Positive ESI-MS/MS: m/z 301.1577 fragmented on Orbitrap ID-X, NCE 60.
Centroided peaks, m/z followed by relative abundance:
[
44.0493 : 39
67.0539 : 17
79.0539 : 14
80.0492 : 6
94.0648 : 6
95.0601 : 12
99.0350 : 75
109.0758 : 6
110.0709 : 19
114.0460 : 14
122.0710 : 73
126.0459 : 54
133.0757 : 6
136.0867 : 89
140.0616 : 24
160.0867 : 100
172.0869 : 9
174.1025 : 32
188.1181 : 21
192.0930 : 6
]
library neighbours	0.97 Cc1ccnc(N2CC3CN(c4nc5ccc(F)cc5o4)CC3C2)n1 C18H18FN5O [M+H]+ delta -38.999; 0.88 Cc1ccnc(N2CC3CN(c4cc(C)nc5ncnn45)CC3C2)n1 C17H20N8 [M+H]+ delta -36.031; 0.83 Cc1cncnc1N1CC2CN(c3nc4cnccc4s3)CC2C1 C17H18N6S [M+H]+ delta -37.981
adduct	[M+H]+
formula	C15H17FN6
name	2-[5-(5-fluoropyrimidin-4-yl)-octahydropyrrolo[3,4-c]pyrrol-2-yl]-4-methylpyrimidine
smiles	Cc1ccnc(N2CC3CN(c4ncncc4F)CC3C2)n1
